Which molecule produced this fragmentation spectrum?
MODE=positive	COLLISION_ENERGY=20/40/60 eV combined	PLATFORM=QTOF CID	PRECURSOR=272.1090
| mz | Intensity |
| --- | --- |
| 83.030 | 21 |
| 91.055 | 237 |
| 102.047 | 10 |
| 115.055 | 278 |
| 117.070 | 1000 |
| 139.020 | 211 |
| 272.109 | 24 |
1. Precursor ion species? [M+H-H2O]+
2. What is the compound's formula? C16H16FNO3
3. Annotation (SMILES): O=C(NCCc1ccc(CO)cc1)c1c(O)cccc1F
